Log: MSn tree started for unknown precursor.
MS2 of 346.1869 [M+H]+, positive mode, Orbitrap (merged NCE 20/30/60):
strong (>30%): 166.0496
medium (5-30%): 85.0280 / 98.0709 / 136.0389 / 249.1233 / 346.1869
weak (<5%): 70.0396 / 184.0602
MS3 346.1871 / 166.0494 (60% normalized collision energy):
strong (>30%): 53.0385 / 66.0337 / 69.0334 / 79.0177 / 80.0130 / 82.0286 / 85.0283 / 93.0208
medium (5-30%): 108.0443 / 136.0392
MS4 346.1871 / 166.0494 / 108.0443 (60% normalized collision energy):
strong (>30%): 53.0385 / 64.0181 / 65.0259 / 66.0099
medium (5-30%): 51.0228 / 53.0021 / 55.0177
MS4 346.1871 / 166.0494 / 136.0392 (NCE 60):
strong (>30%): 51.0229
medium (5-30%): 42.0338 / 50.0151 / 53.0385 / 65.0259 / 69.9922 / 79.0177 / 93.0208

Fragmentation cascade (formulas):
C17H24N5O3+, minus C9H16N4 gives C8H8NO3+, minus C2H2O2 gives C6H6NO+
C17H24N5O3+, minus C9H16N4 gives C8H8NO3+, minus CH2O gives C7H6NO2+
Elemental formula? C17H23N5O3
Proposed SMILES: CCn1cnnc1C1CCCCN1C(=O)c1ccc(OC)nc1OC
Exam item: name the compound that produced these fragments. 3-[2-(4-ETHYL-4H-1,2,4-TRIAZOL-3-YL)PIPERIDINE-1-CARBONYL]-2,6-DIMETHOXYPYRIDINE
